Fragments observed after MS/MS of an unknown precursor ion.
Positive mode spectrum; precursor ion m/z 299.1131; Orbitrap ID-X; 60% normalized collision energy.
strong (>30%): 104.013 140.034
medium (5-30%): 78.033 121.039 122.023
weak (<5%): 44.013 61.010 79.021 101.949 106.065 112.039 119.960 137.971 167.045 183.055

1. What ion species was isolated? [M+H]+
2. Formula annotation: C15H14N4O3
3. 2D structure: NC(=O)c1cccc(C(=O)NC(C(N)=O)c2ccccc2)n1
